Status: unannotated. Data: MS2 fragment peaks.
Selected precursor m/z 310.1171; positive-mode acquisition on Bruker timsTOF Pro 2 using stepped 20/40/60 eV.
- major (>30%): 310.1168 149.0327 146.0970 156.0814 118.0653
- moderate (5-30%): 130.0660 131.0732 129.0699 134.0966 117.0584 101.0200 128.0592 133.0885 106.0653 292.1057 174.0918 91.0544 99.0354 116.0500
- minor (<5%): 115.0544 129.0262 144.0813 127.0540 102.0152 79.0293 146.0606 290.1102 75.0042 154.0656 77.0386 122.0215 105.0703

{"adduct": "[M+H]+", "neutral_mass": "309.1089", "precursor_ion": "C15H15F3N3O+", "formula": "C15H14F3N3O", "groups": "amide, benzene ring, pyrazole, trifluoromethyl", "name": "1-(2-methyl-2,3-dihydro-1H-indol-1-yl)-2-[3-(trifluoromethyl)-1H-pyrazol-1-yl]ethan-1-one", "smiles": "c1ccc2c(c1)CC(C)N2C(=O)Cn1ccc(C(F)(F)F)n1"}
